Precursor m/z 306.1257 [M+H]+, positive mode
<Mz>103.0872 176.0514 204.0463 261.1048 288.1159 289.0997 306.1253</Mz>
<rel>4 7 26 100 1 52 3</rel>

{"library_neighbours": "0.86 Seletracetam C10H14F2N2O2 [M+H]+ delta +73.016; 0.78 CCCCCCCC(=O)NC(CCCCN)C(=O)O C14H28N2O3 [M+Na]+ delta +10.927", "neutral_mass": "305.1176", "formula": "C15H16FN3O3", "precursor_ion": "C15H17FN3O3+", "rdbe": "9", "name": "2-{N-ethyl-2-[2-(4-fluorophenyl)-1,3-oxazol-4-yl]acetamido}acetamide", "smiles": "CCN(CC(N)=O)C(=O)Cc1coc(-c2ccc(F)cc2)n1", "instrument": "Bruker timsTOF Pro 2", "collision_energy": "20 eV", "ccs": "166.8"}
